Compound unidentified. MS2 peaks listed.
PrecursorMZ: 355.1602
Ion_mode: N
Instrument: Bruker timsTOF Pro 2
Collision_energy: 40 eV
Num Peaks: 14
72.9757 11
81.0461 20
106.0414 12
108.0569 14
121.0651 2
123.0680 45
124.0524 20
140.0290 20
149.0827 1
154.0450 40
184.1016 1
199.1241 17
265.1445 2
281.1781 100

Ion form [M-H]-; neutral M computed as 355.1602 + 1.0073 = 356.1675.
The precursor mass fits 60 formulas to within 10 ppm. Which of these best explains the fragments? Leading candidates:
C19H24N4OS +1.1 ppm, 100%
C16H25FN4O2S -2.1 ppm, 100%
C9H22F2N10OS +2.2 ppm, 100%
C17H29N2O2PS -3.5 ppm, 100%
C18H29ClN2OS -4.0 ppm, 100%
Result: C19H24N4OS (+1.1 ppm, RDBE 10). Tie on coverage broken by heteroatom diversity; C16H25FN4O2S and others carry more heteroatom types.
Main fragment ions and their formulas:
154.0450 C6H8N3S-, loss of C13H15NO
140.0290 C5H6N3S-, loss of C14H17NO
108.0569 C5H6N3-, loss of C14H17NOS
106.0414 C5H4N3-, loss of C14H19NOS
72.9757 C2HOS-, loss of C17H22N4
Final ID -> Cc1cc(N)nc(SCC(=O)NC(C)c2ccc3c(c2)CCCC3)n1 | C19H24N4OS
